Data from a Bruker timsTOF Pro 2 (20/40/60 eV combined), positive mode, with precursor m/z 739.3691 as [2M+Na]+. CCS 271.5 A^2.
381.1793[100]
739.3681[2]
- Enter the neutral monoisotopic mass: 358.1893
- Top-ranked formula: C20H26N2O4
- Calc. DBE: 9
